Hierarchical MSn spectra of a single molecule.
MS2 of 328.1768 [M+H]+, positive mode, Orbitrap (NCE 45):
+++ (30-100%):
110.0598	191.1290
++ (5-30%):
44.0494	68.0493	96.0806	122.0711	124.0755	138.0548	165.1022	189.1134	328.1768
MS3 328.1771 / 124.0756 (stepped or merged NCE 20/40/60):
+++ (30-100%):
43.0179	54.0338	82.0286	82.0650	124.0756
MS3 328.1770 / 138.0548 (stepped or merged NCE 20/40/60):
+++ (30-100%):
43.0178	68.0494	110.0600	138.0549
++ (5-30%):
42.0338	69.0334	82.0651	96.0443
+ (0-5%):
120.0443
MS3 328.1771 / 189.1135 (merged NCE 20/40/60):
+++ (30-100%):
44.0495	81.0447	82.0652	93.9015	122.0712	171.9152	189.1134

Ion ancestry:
C17H22N5O2+, minus C10H12N4O gives C7H10NO+
C17H22N5O2+, minus C10H14N4 gives C7H8NO2+
C17H22N5O2+, minus C7H9NO2 gives C10H13N4+
What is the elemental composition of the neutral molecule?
C17H21N5O2
Propose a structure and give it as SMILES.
Cc1noc(C)c1CC(=O)N1CC2CN(c3cnccn3)CC2C1
